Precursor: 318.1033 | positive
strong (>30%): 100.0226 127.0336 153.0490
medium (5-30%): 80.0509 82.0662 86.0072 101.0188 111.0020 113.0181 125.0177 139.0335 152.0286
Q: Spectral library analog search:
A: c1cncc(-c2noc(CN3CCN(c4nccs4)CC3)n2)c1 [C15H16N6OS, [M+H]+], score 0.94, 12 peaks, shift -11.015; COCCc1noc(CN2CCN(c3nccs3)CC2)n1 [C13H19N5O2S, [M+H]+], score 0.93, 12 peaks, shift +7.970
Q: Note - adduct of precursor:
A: [M+H]+
Q: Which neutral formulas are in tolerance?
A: C22H11N3 (+2.3 ppm), C14H15N5O2S (+4.3 ppm), C19H15N3S (-8.3 ppm), C9H15F4N5OS (+8.5 ppm); 57 CHNOPSFCl formulas within 10 ppm
Q: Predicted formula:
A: C14H15N5O2S
Q: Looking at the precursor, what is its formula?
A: C14H16N5O2S+
Q: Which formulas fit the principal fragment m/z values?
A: 153.0490 C7H9N2S+, 127.0336 C5H7N2S+, 111.0020 C4H3N2S+, 101.0188 C3H5N2S+, 82.0662 C5H8N+
Q: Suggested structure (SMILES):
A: c1csc(N2CCN(Cc3nc(-c4ccoc4)no3)CC2)n1
Q: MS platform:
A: Bruker timsTOF Pro 2
Q: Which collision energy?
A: 60 eV
Q: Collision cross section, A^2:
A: 175.5
